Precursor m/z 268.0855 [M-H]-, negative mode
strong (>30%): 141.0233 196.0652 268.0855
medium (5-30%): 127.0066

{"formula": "C12H16ClN3O2", "fragments": "196.0652 C9H11ClN3-, 141.0233 C6H6ClN2-, 127.0066 C5H4ClN2-", "smiles": "O=C(O)CCN1CCN(c2ccc(Cl)cn2)CC1", "name": "3-[4-(5-chloropyridin-2-yl)piperazin-1-yl]propanoic acid", "instrument": "Bruker timsTOF Pro 2", "collision_energy": "20 eV", "ccs": "172.1"}
